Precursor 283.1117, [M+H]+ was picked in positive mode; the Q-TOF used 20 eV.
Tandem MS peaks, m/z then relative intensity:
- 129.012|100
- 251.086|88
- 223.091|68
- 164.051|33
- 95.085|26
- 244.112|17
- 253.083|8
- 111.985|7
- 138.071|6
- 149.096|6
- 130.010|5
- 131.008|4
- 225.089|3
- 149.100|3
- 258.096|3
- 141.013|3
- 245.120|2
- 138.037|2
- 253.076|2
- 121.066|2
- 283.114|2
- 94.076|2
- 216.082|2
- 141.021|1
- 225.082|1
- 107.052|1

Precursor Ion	C13H19N2O3S+
Fragments	251.086 C12H15N2O2S+; 223.091 C11H15N2OS+; 129.012 C4H5N2OS+
Formula	C13H18N2O3S
Rdbe	6
Groups	ester; amide; methoxy; thiazole
Smiles	COC(=O)C1(CNC(=O)c2cscn2)CCCCC1
